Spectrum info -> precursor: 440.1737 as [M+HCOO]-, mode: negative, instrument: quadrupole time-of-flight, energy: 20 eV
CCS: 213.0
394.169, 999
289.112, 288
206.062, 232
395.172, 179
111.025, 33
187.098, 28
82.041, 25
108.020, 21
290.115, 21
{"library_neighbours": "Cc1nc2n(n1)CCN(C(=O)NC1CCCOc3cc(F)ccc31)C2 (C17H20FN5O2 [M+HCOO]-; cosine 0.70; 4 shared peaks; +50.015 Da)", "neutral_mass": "395.1758", "candidate_formulas": "C21H22FN5O2 (-0.6 ppm), C14H27F2N7S2 (+4.4 ppm), C16H28ClF2N5S (+8.3 ppm), C12H25F4N5O5 (-9.3 ppm); 86 CHNOPSFCl formulas within 10 ppm", "formula": "C21H22FN5O2", "groups": "urea, benzene ring, pyridine, pyrazole, aryl fluoride", "smiles": "O=C(Nc1ccn(CCc2ccncc2)n1)NC1CCCOc2cc(F)ccc21"}
